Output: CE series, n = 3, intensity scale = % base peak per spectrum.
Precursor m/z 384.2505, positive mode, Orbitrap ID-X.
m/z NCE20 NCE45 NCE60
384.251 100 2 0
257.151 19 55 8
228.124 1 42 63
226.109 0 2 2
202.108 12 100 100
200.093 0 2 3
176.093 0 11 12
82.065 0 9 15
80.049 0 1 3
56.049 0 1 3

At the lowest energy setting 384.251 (C20H30N7O+) is the base peak; at the highest, 202.108 (C10H12N5+) is.
Which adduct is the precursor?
[M+H]+
Major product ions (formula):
257.151 C13H17N6+; 228.124 C12H14N5+; 202.108 C10H12N5+; 176.093 C8H10N5+; 82.065 C5H8N+
Provide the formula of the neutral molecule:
C20H29N7O
Structure, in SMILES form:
n1c(-n2cccn2)cc(N2CCN(CC(=O)N3CCC(C)CC3)CC2)nc1C
